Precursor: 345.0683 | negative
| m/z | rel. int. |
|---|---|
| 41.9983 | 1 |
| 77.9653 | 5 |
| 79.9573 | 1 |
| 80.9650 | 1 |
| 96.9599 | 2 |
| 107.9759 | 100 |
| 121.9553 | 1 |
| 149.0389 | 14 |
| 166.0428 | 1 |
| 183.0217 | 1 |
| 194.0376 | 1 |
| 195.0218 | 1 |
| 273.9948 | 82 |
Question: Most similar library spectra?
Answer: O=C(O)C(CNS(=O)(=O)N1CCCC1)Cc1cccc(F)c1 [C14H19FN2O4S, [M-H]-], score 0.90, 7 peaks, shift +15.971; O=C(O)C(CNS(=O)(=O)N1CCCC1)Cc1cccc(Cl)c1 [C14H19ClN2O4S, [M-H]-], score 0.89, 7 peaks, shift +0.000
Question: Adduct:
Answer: [M-H]-
Question: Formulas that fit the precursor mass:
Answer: C14H19ClN2O4S (+0.5 ppm), C8H20ClN6O3PS (+3.5 ppm), C14H12FN6O2P (+3.6 ppm); 58 CHNOPSFCl formulas within 5 ppm
Question: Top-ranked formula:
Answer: C14H19ClN2O4S
Question: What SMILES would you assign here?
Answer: O=C(O)C(CNS(=O)(=O)N1CCCC1)Cc1ccc(Cl)cc1
Question: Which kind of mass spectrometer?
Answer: Orbitrap ID-X
Question: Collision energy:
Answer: 30% (normalized)
